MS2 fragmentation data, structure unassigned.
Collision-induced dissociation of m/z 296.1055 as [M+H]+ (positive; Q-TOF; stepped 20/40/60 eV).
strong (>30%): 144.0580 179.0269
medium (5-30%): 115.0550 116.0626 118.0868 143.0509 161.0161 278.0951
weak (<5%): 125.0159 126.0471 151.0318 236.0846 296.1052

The [M+H]+ assignment implies a neutral mass of 296.1055 - 1.0073 = 295.0982 Da.
Taking C15H18ClNO3 from the 36 candidates at 10 ppm (+2.4 ppm error, RDBE 7).
Can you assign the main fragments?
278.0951 C15H17ClNO2+, loss of water (H2O)
179.0269 C10H8ClO+, loss of C5H11NO2
161.0161 C10H6Cl+, loss of C5H13NO3
143.0509 C10H7O+, loss of C5H12ClNO2
118.0868 C5H12NO2+, loss of C10H7ClO
116.0626 C9H8+, loss of C6H11ClNO3
115.0550 C9H7+, loss of C6H12ClNO3
Substructures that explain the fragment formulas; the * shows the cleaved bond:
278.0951 *C(=O)CCN(CC)C(=O)C1CC1c1ccccc1Cl
179.0269 *C(=O)C1CC1c1ccccc1Cl
143.0509 *C(=O)C1CC1c1ccccc1*
118.0868 *N(CC)CCC(=O)O
All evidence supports C15H18ClNO3 with the connectivity N(CC)(CCC(=O)O)C(=O)C1CC1c1ccccc1Cl.
